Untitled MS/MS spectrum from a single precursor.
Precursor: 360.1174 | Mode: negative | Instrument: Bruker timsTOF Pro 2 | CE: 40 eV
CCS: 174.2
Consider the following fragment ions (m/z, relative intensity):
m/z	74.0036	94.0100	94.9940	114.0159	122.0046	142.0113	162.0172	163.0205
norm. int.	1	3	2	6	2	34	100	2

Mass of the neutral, [M-H]- basis: 360.1174 + 1.0073 = 361.1247 Da
formula_candidates=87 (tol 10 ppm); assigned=C15H18F3N3O4; error=-0.7 ppm; rdbe=7
Breaking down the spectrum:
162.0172 C6H3F3NO-, loss of C9H14N2O3
142.0113 C6H2F2NO-, loss of C9H15FN2O3
114.0159 C5H2F2N-, loss of C10H15FN2O4
Structure: CNC(=O)C1(COC)CCCN1C(=O)c1ccc(C(F)(F)F)c(=O)[nH]1 (C15H18F3N3O4).
